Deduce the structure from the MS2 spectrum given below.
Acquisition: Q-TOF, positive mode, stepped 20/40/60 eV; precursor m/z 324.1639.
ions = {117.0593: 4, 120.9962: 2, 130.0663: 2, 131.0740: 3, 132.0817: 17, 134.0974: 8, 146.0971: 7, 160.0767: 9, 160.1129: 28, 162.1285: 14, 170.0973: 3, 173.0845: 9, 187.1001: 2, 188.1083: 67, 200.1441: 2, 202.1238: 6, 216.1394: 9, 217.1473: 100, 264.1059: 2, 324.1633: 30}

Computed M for [M+H]+: 324.1639 - 1.0073 = 323.1566
formula_candidates=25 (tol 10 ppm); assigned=C17H25NO3S; error=+3.4 ppm; rdbe=6
Reading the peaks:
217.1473 C14H19NO+, loss of C3H7O2S
188.1083 C12H14NO+, loss of C5H12O2S
162.1285 C11H16N+, loss of C6H10O3S
160.1129 C11H14N+, loss of C6H12O3S
132.0817 C9H10N+, loss of C8H16O3S
Assign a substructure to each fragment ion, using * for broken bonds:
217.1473 *C(C)C(=O)N1CCCc2cccc(CC)c21
188.1083 *C(=O)N1CCCc2cccc(CC)c21
162.1285 *N1CCCc2cccc(CC)c21
160.1129 *N1CCCc2cccc(CC)c21
Assigned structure CCc1cccc2c1N(C(=O)C(C)S(=O)(=O)C(C)C)CCC2; molecular formula C17H25NO3S.
